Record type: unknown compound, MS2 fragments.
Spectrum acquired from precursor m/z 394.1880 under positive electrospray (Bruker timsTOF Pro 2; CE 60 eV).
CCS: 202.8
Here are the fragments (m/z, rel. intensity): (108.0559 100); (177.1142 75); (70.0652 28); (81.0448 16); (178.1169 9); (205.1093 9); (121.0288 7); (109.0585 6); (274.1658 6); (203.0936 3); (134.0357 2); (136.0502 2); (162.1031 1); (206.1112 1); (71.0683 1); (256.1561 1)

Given [M+H]+, one obtains M = 394.1880 - 1.0073 = 393.1807 Da.
Candidates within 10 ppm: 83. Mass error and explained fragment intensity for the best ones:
C13H25ClFN9O2 +0.9 ppm, 100%
C18H24FN5O4 -1.3 ppm, 100%
C12H25FN9O3P +1.3 ppm, 100%
C21H23N5O3 +1.6 ppm, 100%
C15H24N9O2P +4.2 ppm, 100%
Parsimony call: C21H23N5O3 (+1.6 ppm, RDBE 13) beats C18H24FN5O4, which covers the fragments equally but needs more heteroatom kinds.
Interpretation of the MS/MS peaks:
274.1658 C14H20N5O+, loss of C7H4O2
205.1093 C10H13N4O+, loss of C11H11NO2
203.0936 C10H11N4O+, loss of C11H13NO2
177.1142 C9H13N4+, loss of C12H11NO3
121.0288 C7H5O2+, loss of C14H19N5O
81.0448 C4H5N2+, loss of C17H19N3O3
70.0652 C4H8N+, loss of C17H16N4O3; pyrrolinium (proline/pyrrolidine immonium)
Annotated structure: 1-(2-hydroxybenzoyl)-N-[3-(propan-2-yl)-[1,2,4]triazolo[4,3-a]pyridin-6-yl]pyrrolidine-2-carboxamide (C21H23N5O3), CC(C)c1nnc2ccc(NC(=O)C3CCCN3C(=O)c3ccccc3O)cn12
